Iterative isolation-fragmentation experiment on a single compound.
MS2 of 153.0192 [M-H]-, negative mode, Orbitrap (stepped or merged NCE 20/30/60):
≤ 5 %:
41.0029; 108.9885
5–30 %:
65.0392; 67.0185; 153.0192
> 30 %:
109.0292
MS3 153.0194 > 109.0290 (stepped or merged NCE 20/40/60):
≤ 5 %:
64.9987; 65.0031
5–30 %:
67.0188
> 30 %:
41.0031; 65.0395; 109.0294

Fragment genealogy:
C7H5O4- -(CO2)-> C6H5O2-
- Empirical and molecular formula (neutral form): C7H6O4
- Which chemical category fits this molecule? Benzoic acids and derivatives
- Annotated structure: O=C(O)c1cc(O)cc(O)c1
- Give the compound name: 3,5-DIHYDROXYBENZOIC ACID
